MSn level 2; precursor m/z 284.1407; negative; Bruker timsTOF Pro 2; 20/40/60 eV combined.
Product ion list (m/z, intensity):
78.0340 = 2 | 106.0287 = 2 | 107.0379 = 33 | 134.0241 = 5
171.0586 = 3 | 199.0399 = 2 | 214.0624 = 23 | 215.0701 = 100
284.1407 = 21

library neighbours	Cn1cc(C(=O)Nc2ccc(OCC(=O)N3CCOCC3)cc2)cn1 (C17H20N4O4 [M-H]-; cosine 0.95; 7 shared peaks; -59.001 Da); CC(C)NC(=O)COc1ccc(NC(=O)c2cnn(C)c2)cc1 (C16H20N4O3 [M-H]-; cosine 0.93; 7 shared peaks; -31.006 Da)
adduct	[M-H]-
formula	C16H19N3O2
precursor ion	C16H18N3O2-
fragments	215.0701 C11H9N3O2-; 214.0624 C11H8N3O2-; 134.0241 C7H4NO2-; 107.0379 C6H5NO-
smiles	Cn1cc(C(=O)Nc2ccc(OC3CCCC3)cc2)cn1
name	N-[4-(cyclopentyloxy)phenyl]-1-methyl-1H-pyrazole-4-carboxamide
